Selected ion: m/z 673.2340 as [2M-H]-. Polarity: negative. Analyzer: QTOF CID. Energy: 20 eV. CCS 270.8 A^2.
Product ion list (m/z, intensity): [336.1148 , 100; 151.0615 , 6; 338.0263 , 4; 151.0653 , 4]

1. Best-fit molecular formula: C14H19N5O3S
2. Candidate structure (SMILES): CCOC(=O)c1sc(NC(=O)NCCCc2nc[nH]n2)cc1C
